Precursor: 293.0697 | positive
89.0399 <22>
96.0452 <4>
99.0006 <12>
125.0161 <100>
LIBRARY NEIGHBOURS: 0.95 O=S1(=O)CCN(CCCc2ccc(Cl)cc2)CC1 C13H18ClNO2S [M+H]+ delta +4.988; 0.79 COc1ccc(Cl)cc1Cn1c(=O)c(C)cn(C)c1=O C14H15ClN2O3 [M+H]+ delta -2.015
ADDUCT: [M+H]+
CANDIDATE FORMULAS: C13H18Cl2O3 (-3.0 ppm), C14H13ClN2O3 (+3.3 ppm), C9H14Cl2N6O (+6.2 ppm), C15H8N4O3 (+9.5 ppm); 58 CHNOPSFCl formulas within 10 ppm
FORMULA: C14H13ClN2O3
FRAGMENTS: 125.0161 C7H6Cl+, 99.0006 C5H4Cl+, 89.0399 C7H5+
DIAGNOSTIC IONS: 125.0161 = chlorobenzyl
SMILES: Clc1ccc2c(c1)CC(c1nc(C3CCOC3)no1)O2
INSTRUMENT: Bruker timsTOF Pro 2
COLLISION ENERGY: 60 eV
